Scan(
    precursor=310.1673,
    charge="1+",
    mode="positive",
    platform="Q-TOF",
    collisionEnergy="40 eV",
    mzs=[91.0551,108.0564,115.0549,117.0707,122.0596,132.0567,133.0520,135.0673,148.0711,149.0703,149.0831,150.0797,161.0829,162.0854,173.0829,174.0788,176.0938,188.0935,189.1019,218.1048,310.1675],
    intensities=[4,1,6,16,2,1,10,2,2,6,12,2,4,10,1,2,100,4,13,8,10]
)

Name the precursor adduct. [M+H]+. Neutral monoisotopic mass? 309.1590. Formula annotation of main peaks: 218.1048 C10H12N5O+; 176.0938 C8H10N5+; 133.0520 C6H5N4+; 117.0707 C9H9+; 115.0549 C9H7+. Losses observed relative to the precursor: C7H8 (toluene) to 218.1048. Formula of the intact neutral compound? C17H19N5O. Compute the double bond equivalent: 11. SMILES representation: C1COCC(Cc2ccccc2)N1c1ncnc2c1cnn2C.
